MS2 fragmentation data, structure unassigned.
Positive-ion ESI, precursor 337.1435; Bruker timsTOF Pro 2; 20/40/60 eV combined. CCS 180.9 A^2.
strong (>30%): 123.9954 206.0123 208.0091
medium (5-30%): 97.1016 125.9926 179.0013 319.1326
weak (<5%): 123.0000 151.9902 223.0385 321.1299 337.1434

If [M+H]+ is correct, the neutral compound is 337.1435 - 1.0073 = 336.1362 Da.
formula_candidates=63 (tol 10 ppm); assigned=C16H21ClN4O2; error=+2.7 ppm; rdbe=8
Fragment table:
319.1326 C16H20ClN4O+, loss of water (H2O)
223.0385 C9H8ClN4O+, loss of C7H14O
206.0123 C9H5ClN3O+, loss of C7H17NO
123.9954 C6H3ClN+, loss of C10H19N3O2
97.1016 C7H13+, loss of C9H9ClN4O2
Assign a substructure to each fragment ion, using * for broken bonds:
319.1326 *C(C(C)C)C(CC)NC(=O)c1cc(Cl)ccc1-n1cncn1
223.0385 *NC(=O)c1cc(Cl)ccc1-n1cncn1
206.0123 *C(=O)c1cc(Cl)ccc1-n1cncn1
97.1016 *C(CC)C(*)C(C)C
The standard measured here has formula C16H21ClN4O2 and structure CCC(NC(=O)c1cc(Cl)ccc1-n1cncn1)C(O)C(C)C.
